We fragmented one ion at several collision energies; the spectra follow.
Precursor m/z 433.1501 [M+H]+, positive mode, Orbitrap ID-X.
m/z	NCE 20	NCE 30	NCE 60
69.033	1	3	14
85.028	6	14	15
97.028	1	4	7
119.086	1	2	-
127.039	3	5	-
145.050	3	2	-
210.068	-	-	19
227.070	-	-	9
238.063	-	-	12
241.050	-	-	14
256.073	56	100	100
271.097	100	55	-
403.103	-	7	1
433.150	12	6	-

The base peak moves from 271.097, C16H15O4+, at the lowest energy to 256.073, C15H12O4+, at the highest.
Fragments	271.097 C16H15O4+, 256.073 C15H12O4+, 241.050 C14H9O4+, 238.063 C15H10O3+, 210.068 C14H10O2+, 85.028 C4H5O2+, 69.033 C4H5O+
Formula	C22H24O9
Np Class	Polyketides / Polycyclic aromatic polyketides / Anthraquinones and anthrones
Smiles	COc1c(O)ccc2c1C(=O)c1c(O)cc(C)cc1C2C1OC(CO)C(O)C(O)C1O
Name	Homonataloin B
